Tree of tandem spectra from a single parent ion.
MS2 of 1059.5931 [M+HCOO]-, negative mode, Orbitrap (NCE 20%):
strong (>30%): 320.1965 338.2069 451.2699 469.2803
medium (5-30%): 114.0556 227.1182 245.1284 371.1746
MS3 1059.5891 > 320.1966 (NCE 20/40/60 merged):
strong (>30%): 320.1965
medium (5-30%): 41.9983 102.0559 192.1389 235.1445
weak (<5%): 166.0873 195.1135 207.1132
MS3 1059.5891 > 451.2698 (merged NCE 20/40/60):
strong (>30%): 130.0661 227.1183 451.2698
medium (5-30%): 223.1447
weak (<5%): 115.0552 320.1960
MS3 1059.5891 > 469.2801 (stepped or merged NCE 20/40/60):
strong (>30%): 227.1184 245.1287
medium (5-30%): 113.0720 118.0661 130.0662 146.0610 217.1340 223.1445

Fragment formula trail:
C59H79N8O10- -(C42H53N5O7)-> C17H26N3O3-
Formula: C58H78N8O8
Smiles: CNC(C)C(=O)NC(C(=O)N1CCCC1C(=O)NC1c2ccccc2CC1OCC#CC#CCOC1Cc2ccccc2C1NC(=O)C1CCCN1C(=O)C(NC(=O)C(C)NC)C1CCCCC1)C1CCCCC1
